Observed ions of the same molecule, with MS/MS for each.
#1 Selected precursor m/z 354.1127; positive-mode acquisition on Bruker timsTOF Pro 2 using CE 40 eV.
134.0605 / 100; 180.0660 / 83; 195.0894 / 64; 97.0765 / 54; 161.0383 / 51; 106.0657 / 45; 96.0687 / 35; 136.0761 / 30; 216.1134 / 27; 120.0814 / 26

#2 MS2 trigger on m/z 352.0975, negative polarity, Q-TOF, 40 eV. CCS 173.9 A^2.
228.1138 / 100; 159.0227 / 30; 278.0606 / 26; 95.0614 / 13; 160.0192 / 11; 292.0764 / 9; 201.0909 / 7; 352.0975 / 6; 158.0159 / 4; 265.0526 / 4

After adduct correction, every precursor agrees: 353.1054 from 354.1127 as [M+H]+; 353.1048 from 352.0975 as [M-H]-.
- Predicted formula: C15H19N3O5S
- Assign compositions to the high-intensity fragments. from the [M-H]- precursor, 292.0764 C13H14N3O3S-; 278.0606 C12H12N3O3S-; 159.0227 C5H7N2O2S-; 95.0614 C5H7N2-
- Any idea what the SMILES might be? COc1ccc(CCC(=O)O)cc1NS(=O)(=O)c1cnc(C)n1C
- Proposed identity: 3-[3-(1,2-dimethyl-1H-imidazole-5-sulfonamido)-4-methoxyphenyl]propanoic acid
